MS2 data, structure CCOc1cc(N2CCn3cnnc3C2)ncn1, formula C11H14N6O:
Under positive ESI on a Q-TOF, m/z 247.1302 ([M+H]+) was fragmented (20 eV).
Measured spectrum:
138.067 25
150.067 7
166.098 19
178.098 8
192.089 7
202.073 4
219.099 90
247.131 100
CCS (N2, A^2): 161.0
